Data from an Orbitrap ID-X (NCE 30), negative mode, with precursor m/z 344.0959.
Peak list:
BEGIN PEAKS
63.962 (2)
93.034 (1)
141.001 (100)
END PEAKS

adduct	[M-H]-
neutral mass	345.1035
precursor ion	C18H18NO4S-
formula	C18H19NO4S
rdbe	10
groups	amide, sulfone, ketone, benzene ring
smiles	CC(=O)c1cccc(NC(=O)CCCS(=O)(=O)c2ccccc2)c1
